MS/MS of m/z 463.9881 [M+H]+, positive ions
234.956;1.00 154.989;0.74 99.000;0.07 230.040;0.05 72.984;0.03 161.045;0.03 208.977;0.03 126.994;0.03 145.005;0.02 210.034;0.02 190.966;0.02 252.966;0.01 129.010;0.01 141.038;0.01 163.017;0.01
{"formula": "C15H9ClF6NO5P", "rdbe": "9", "groups": "amide; phosphate; benzene ring; trifluoromethyl; aryl chloride", "smiles": "O=C(Nc1cc(C(F)(F)F)cc(C(F)(F)F)c1)c1cc(Cl)ccc1OP(=O)(O)O", "instrument": "Orbitrap ID-X, MSn scans merged into one pseudo-MS2", "collision_energy": "merged NCE 15/20/40/60"}
